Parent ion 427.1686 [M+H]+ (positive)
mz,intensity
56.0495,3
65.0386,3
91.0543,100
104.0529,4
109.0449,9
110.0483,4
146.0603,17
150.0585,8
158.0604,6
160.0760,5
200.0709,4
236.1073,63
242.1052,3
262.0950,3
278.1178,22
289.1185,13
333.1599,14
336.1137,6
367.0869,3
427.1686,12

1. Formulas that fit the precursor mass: C23H26N2O4S (0.0 ppm), C21H20F2N6O2 (-0.6 ppm), C13H30ClF2N4O5P (+0.7 ppm), C15H28ClFN6O3S (-0.7 ppm), C15H30F4N2O3S2 (-4.9 ppm); 98 CHNOPSFCl formulas within 5 ppm
2. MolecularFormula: C23H26N2O4S
3. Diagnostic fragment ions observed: 91.0543 = benzyl/tropylium
4. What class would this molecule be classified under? Organic acids and derivatives > Carboxylic acids and derivatives > Amino acids, peptides, and analogues
5. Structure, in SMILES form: CSCCC(NC(=O)CCn1ccc2ccc(OCc3ccccc3)cc21)C(=O)O
6. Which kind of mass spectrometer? Orbitrap ID-X
7. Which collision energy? stepped or merged NCE 20/30/60
